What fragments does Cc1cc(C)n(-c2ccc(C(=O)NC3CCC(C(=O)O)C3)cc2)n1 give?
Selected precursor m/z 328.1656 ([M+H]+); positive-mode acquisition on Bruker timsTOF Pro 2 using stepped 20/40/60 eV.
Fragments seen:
mass: [103.0549, 117.0580, 130.0659, 132.0756, 171.0923, 173.1083, 199.0879, 216.1138, 217.1007, 328.1672]
abundance: [3, 5, 7, 3, 8, 7, 100, 6, 5, 61]
ion: [null, "C8H7N+", "C9H8N+", null, "C11H11N2+", "C11H13N2+", "C12H11N2O+", "C12H14N3O+", null, "C18H22N3O3+"]
Ion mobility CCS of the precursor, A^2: 187.2
